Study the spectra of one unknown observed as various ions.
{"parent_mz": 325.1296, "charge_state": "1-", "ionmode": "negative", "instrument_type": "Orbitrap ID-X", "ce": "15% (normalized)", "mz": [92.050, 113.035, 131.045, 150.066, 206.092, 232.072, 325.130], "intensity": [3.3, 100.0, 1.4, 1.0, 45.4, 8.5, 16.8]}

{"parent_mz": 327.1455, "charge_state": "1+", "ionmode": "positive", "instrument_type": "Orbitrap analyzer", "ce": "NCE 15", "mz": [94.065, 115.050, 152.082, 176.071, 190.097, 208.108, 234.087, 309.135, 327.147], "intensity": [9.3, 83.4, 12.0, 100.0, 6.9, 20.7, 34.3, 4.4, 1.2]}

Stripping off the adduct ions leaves 326.1369 from 325.1296 as [M-H]-, 326.1382 from 327.1455 as [M+H]+.
1. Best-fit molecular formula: C17H18N4O3
2. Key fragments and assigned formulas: from the [M-H]- precursor, 232.072 C11H10N3O3-, 206.092 C10H12N3O2-, 113.035 C4H5N2O2-, 92.050 C6H6N-
3. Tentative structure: c1(NC(=O)CCC(=O)NNC(=O)Nc2ccccc2)ccccc1
